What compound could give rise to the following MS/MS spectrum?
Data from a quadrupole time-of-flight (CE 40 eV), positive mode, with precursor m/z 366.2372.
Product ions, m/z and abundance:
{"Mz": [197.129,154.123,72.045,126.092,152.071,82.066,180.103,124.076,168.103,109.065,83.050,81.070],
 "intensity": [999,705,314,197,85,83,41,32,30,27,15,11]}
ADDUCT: [M+H]+
FORMULA: C17H30F3N3O2
SMILES: CN(C)C(=O)CC1CCN(C(=O)NC(CC(C)(C)C)C(F)(F)F)CC1
